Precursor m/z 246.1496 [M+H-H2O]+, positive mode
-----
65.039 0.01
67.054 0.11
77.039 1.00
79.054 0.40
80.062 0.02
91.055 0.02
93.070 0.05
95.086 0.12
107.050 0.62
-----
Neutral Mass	263.1521
Formula	C15H21NO3
Smiles	O=C(Cc1ccccc1O)NCC1CCCCC1O
Instrument	Bruker timsTOF Pro 2
Collision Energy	60 eV
Ccs	156.2
